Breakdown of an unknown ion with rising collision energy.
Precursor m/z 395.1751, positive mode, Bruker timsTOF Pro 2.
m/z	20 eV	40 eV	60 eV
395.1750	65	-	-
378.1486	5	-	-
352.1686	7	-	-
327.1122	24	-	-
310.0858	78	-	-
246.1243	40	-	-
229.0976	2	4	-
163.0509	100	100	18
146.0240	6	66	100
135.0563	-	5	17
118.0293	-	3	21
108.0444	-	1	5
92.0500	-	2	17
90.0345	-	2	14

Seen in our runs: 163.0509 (C8H7N2O2+) tops the low-energy scan, 146.0240 (C8H4NO2+) tops the high-energy scan.
Which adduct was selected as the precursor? [M+H]+. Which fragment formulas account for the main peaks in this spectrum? 327.1122 C13H19N4O4S+, 310.0858 C13H16N3O4S+, 246.1243 C13H16N3O2+, 163.0509 C8H7N2O2+, 146.0240 C8H4NO2+, 135.0563 C7H7N2O+, 118.0293 C7H4NO+, 92.0500 C6H6N+. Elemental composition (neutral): C18H26N4O4S. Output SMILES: NC(=O)Nc1cccc(C(=O)N2CCCC(S(=O)(=O)NC3CCCC3)C2)c1. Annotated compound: {3-[3-(cyclopentylsulfamoyl)piperidine-1-carbonyl]phenyl}urea.
